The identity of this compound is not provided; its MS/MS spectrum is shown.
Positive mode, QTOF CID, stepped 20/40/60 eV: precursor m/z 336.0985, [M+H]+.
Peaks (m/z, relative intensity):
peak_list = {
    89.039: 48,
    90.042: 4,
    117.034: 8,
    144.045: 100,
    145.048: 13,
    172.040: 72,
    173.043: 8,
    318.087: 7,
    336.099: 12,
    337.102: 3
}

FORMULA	C18H13N3O4
SMILES	O=C1COc2ccc(NC(=O)c3cc4ccccc4c(=O)[nH]3)cc2N1
